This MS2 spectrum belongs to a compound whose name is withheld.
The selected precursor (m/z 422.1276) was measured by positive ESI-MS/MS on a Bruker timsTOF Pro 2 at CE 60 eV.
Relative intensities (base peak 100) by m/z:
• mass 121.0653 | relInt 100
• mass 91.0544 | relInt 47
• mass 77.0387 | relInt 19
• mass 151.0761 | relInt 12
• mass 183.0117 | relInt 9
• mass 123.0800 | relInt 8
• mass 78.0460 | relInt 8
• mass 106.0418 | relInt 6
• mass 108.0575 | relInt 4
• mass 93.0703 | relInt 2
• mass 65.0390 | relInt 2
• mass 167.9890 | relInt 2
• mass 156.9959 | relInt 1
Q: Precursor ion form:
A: [M+H]+
Q: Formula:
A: C20H23NO7S
Q: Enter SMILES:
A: COc1ccc(OC)c(CNC(=O)CCS(=O)(=O)c2ccc3c(c2)OCCO3)c1
